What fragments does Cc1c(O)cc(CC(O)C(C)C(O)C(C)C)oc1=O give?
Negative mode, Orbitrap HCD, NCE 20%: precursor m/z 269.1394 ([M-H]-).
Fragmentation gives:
m/z:57.0342; abundance:0.031; assignment:C3H5O- / m/z:71.0499; abundance:0.056; assignment:C4H7O- / m/z:95.0499; abundance:0.811; assignment:C6H7O- / m/z:113.0606; abundance:0.245; assignment:C6H9O2- / m/z:135.0813; abundance:0.032; assignment:C9H11O- / m/z:139.0398; abundance:1.000; assignment:C7H7O3- / m/z:141.0555; abundance:0.037; assignment:C7H9O3- / m/z:153.0918; abundance:0.057; assignment:C9H13O2- / m/z:269.1382; abundance:0.288; assignment:C14H21O5-
